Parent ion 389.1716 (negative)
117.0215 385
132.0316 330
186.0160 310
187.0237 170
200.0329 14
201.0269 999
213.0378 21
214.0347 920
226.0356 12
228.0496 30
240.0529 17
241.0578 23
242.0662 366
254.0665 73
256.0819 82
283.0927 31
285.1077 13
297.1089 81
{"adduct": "[M-H]-", "formula": "C19H21F3N6", "fragments": "242.0662 C9H7F3N5-; 214.0347 C7H3F3N5-; 187.0237 C6H2F3N4-; 132.0316 C5H2N5-; 117.0215 C5HN4-", "smiles": "FC(F)(F)c1nc(NCC2CCN(CCc3ccccc3)C2)c2nc[nH]c2n1", "instrument": "Bruker timsTOF Pro 2", "collision_energy": "60 eV", "ccs": "192.7"}
